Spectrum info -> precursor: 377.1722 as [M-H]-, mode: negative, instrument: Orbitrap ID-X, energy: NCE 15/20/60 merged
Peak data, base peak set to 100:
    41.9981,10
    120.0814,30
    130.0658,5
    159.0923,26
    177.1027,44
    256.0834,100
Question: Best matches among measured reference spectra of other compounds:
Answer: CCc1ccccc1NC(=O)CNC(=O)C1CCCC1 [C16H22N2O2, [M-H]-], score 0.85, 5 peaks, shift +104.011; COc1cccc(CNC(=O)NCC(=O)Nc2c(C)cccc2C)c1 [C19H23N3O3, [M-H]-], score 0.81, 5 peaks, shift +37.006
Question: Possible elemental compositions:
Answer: C20H22N6O2 (-2.5 ppm), C13H27N6O5P (+3.8 ppm), C12H29ClF2N6OS (+3.9 ppm); 41 CHNOPSFCl formulas within 5 ppm
Question: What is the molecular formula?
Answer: C20H22N6O2
Question: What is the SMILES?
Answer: Cc1cccc(C)c1NC(=O)CNC(=O)NCc1ccnc(-n2ccnc2)c1
